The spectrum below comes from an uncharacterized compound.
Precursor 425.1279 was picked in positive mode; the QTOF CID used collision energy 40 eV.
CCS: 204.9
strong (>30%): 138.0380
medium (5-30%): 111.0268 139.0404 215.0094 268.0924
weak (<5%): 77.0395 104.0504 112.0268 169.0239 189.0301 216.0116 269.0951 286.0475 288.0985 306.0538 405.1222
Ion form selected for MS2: [M+H]+
Q: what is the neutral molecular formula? C19H22F2N4OS2
SMILES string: CCCCN(C(=O)c1cc2c(C(F)F)nn(C)c2s1)C1CCc2ncsc2C1
